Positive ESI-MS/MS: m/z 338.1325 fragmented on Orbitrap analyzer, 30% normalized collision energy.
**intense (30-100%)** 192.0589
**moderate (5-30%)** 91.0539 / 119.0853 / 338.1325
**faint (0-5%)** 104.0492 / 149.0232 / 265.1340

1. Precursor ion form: [M+H]+
2. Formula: C19H19N3OS
3. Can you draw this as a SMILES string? c1ccccc1-c1nnc(N(C)C(=O)C(CC)c2ccccc2)s1
